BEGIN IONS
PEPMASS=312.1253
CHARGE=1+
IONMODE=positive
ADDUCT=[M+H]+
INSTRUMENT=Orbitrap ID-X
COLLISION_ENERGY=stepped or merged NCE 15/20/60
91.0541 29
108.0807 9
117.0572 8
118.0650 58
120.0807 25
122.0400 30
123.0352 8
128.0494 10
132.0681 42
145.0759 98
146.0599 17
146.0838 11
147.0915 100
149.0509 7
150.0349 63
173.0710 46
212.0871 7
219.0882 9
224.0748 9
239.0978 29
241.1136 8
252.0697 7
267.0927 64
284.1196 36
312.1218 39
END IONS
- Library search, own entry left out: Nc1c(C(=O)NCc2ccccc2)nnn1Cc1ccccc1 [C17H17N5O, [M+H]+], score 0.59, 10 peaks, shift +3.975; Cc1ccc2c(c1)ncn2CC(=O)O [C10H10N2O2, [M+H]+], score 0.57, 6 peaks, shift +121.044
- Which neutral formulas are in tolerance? C16H14FN5O (-0.7 ppm), C15H18FNO5 (+3.6 ppm), C13H20F3NO2S (+4.3 ppm), C11H23ClN3O3P (+4.7 ppm); 18 CHNOPSFCl formulas within 5 ppm
- Proposed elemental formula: C16H14FN5O
- Fragment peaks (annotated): 122.0400 C7H5FN+, 91.0541 C7H7+
- Predicted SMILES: Cc1ccccc1-n1nnc(C(=O)Nc2ccc(F)cc2)c1N
